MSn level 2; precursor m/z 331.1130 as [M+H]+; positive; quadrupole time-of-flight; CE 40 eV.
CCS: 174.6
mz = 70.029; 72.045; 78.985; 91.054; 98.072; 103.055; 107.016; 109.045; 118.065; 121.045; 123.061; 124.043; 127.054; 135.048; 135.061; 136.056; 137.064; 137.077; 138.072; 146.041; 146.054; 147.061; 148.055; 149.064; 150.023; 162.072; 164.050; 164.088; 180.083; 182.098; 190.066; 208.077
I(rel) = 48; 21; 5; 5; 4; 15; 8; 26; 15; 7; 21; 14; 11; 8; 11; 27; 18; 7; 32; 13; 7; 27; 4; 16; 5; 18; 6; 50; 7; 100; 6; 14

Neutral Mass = 330.1050
Candidate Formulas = C14H19FN2O4S (+2.3 ppm), C13H21ClF2O5 (+3.5 ppm), C15H12F2N6O (+5.0 ppm); 74 CHNOPSFCl formulas within 10 ppm
Formula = C14H19FN2O4S
Fragments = 182.098 C10H13FNO+, 164.088 C10H11FN+, 147.061 C10H8F+, 138.072 C8H9FN+, 136.056 C8H7FN+, 123.061 C8H8F+, 109.045 C7H6F+, 70.029 C3H4NO+
Smiles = CS(=O)(=O)CCNC(=O)N1CCOC(c2cccc(F)c2)C1
Name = 2-(3-fluorophenyl)-N-(2-methanesulfonylethyl)morpholine-4-carboxamide
